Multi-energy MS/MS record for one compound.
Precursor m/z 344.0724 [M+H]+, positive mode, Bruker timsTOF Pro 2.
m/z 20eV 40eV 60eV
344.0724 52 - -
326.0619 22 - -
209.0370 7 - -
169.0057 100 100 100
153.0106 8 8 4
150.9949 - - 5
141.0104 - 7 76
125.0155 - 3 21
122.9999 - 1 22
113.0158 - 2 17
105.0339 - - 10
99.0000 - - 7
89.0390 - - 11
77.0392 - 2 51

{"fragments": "326.0619 C15H17ClNO3S+, 169.0057 C8H6ClO2+, 141.0104 C7H6ClO+, 125.0155 C7H6Cl+, 122.9999 C7H4Cl+, 113.0158 C6H6Cl+, 105.0339 C7H5O+, 89.0390 C7H5+", "formula": "C15H18ClNO4S", "name": "4-chloro-3-{[(1,1-dioxo-1lambda6-thiolan-3-yl)(prop-2-en-1-yl)amino]methyl}benzoic acid", "smiles": "C=CCN(Cc1cc(C(=O)O)ccc1Cl)C1CCS(=O)(=O)C1"}
